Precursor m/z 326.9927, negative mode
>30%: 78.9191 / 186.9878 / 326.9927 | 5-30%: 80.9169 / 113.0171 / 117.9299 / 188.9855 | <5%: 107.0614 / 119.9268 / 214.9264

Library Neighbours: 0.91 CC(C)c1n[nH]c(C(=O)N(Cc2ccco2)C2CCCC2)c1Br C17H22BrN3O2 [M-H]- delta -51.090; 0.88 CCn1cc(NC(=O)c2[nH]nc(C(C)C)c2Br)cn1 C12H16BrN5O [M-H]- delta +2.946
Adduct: [M-H]-
Formula: C11H13BrN4OS
Rdbe: 7
Smiles: c1sc(NC(=O)c2[nH]nc(C(C)C)c2Br)nc1C
Instrument: Bruker timsTOF Pro 2
Collision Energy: 20/40/60 eV combined
Ccs: 166.8
